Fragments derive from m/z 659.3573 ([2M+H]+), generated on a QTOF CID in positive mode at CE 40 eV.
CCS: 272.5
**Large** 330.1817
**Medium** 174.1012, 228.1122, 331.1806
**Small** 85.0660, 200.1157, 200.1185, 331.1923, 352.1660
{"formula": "C18H23N3O3", "precursor_ion": "C36H47N6O6+", "groups": "amide, benzene ring, pyrazole", "smiles": "Cc1ccccc1-c1cc(NC(=O)C(C)OCC2CCCO2)[nH]n1", "name": "N-[3-(2-methylphenyl)-1H-pyrazol-5-yl]-2-[(oxolan-2-yl)methoxy]propanamide"}
